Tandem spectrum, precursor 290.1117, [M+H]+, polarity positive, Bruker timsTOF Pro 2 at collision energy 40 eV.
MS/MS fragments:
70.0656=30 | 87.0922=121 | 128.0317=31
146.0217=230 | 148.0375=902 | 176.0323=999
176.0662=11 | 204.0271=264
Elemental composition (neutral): C12H14F3N3O2. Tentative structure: NC1CCN(C(=O)Cn2cccc(C(F)(F)F)c2=O)C1.
